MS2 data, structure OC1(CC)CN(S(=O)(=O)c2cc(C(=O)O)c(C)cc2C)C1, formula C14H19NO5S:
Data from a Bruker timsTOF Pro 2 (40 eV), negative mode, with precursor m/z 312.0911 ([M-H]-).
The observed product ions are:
**S [over 30%]** 169.033 [C8H9O2S-] 149.061 [C9H9O2-] 105.072 [C8H9-]
**M [5 to 30%]** 213.022 [C9H9O4S-] 121.066 [C8H9O-] 63.963 [O2S-]
**W [up to 5%]** 198.057
CCS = 168.1
